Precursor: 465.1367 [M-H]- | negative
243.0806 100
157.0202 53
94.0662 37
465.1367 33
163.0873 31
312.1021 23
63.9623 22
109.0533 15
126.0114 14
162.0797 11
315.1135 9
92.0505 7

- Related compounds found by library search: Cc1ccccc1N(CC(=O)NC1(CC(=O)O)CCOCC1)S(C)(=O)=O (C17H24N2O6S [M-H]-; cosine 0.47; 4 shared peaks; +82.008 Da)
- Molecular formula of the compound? C21H27ClN4O4S
- Any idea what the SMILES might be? Cc1[nH]c(C(=O)N2CCN(c3cccc(Cl)c3)CC2)c(C)c1S(=O)(=O)N1CCOCC1
- Compound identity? 4-({5-[4-(3-CHLOROPHENYL)PIPERAZINE-1-CARBONYL]-2,4-DIMETHYL-1H-PYRROL-3-YL}SULFONYL)MORPHOLINE
- Instrument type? Orbitrap ID-X, MSn scans merged into one pseudo-MS2
- Collision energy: NCE 20/40/60 merged
